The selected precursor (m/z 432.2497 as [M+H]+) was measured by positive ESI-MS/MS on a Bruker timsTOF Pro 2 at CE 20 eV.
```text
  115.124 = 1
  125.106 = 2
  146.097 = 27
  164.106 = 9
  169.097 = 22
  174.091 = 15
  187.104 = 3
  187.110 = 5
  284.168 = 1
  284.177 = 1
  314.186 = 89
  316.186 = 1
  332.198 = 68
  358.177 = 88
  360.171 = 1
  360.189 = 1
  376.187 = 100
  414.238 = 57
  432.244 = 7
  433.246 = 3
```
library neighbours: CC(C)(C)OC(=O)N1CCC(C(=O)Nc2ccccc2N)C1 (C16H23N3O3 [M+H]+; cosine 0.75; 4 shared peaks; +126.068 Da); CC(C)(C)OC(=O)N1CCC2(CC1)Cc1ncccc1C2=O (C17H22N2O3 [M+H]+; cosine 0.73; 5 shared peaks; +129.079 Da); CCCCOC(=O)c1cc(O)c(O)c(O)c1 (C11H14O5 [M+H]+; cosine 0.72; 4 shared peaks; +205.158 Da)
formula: C23H33N3O5
neutral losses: H2O (water) to 414.238; C4H8 (butene) to 376.187; C5H8O2 (a Boc group, as isobutene + CO2) to 332.198
rdbe: 9
smiles: CC(C)(C)OC(=O)N1CCCCC1CNC(=O)C(=O)N1CCc2ccccc2C1CO
